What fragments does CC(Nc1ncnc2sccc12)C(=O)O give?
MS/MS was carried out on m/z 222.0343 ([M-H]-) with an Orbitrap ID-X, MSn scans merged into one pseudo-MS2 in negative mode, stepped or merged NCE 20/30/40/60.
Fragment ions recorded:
peak 57.975 I=9, peak 67.030 I=7, peak 74.003 I=2, peak 89.014 I=7, peak 95.991 I=6, peak 96.999 I=3, peak 107.991 I=6, peak 121.994 I=5, peak 123.002 I=8, peak 135.002 I=41 <C6H3N2S->, peak 147.997 I=3 <C6H2N3S->, peak 150.013 I=78 <C6H4N3S->, peak 178.044 I=100 <C8H8N3S->, peak 222.034 I=29 <C9H8N3O2S->
